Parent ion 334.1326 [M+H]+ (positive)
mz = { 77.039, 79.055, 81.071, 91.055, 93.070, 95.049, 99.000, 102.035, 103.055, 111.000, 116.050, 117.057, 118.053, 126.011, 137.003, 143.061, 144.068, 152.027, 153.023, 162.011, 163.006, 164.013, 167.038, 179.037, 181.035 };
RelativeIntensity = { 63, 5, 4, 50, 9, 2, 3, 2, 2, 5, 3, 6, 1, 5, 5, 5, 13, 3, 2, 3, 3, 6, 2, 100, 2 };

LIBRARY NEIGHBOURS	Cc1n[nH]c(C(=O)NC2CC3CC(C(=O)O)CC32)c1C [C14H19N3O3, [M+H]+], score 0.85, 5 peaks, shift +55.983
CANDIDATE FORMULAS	C9H18F3N5O5 (-2.0 ppm), C17H20ClN3O2 (+2.8 ppm), C9H25Cl2N7S (-4.8 ppm); 57 CHNOPSFCl formulas within 10 ppm
FORMULA	C17H20ClN3O2
FRAGMENTS	179.037 C9H8ClN2+, 91.055 C7H7+, 77.039 C6H5+
DIAGNOSTIC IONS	77.039 = phenyl
SMILES	n1c(CNC(=O)C2CC23CCOCC3)n(C)c2ccc(Cl)cc12
INSTRUMENT	Bruker timsTOF Pro 2
COLLISION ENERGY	60 eV
